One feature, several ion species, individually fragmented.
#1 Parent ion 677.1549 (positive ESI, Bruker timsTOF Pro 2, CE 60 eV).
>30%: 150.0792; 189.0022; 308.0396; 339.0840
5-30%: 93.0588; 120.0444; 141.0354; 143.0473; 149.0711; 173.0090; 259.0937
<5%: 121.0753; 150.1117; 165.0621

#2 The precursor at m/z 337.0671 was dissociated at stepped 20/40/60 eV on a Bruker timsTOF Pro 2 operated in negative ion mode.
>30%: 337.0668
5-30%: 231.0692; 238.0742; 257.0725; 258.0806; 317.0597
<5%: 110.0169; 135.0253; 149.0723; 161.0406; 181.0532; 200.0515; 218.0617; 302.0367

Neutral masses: 338.0738 from 677.1549 as [2M+H]+; 338.0744 from 337.0671 as [M-H]-.
FORMULA: C15H15FN2O4S
FRAGMENTS: from the [2M+H]+ precursor, 150.0792 C8H10N2O+; 149.0711 C8H9N2O+; 121.0753 C7H9N2+; 120.0444 C7H6NO+
SMILES: CNC(=O)c1cccc(NS(=O)(=O)c2ccc(OC)cc2F)c1
